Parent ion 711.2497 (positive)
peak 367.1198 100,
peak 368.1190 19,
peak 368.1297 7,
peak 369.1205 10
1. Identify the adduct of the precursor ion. [2M+Na]+
2. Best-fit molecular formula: C17H20N4O2S
3. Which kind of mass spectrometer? Bruker timsTOF Pro 2
4. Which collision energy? 40 eV
5. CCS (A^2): 270.1
